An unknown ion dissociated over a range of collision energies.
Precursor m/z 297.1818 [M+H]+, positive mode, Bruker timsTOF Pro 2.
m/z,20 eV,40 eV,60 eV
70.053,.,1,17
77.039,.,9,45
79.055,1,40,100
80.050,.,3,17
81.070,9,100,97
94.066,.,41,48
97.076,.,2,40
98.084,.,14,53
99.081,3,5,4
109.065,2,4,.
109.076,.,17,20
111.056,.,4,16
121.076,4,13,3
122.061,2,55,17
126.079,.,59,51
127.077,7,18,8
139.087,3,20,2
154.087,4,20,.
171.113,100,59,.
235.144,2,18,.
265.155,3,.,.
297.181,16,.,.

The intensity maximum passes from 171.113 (C8H15N2O2+) at low energy to 79.055 (C6H7+) at high energy.
- Formula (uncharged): C15H24N2O4
- Putative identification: 3-[4-(methoxymethyl)oxan-4-yl]-5-(oxepan-4-yl)-1,2,4-oxadiazole
- Which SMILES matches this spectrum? COCC1(c2noc(C3CCCOCC3)n2)CCOCC1
